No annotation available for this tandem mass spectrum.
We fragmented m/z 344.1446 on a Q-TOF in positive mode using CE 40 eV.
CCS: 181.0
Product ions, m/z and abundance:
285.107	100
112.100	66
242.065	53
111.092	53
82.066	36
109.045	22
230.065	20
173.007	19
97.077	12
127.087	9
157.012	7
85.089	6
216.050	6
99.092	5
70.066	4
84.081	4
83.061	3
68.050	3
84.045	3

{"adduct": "[M+H]+", "fragments": "285.107 C13H18FN2O2S+; 242.065 C11H13FNO2S+; 112.100 C6H12N2+; 111.092 C6H11N2+; 82.066 C5H8N+", "diagnostic_ions": "109.045 = fluorobenzyl", "formula": "C15H22FN3O3S", "rdbe": "6", "smiles": "CNC(=O)CN1CCCN(S(=O)(=O)c2cc(C)cc(F)c2)CC1"}
